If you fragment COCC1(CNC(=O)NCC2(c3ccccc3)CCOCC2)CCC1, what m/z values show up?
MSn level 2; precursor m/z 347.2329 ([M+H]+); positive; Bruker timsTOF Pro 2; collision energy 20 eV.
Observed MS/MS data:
msms = [(81.070,90,"C6H9+"),(88.040,32),(98.097,74,"C6H12N+"),(129.070,116,"C10H9+"),(130.123,612,"C7H16NO+"),(131.086,21,"C10H11+"),(157.102,154,"C12H13+"),(175.113,115,"C12H15O+"),(192.139,607,"C12H18NO+"),(218.118,59,"C13H16NO2+"),(315.208,132,"C19H27N2O2+"),(347.233,999,"C20H31N2O3+")]
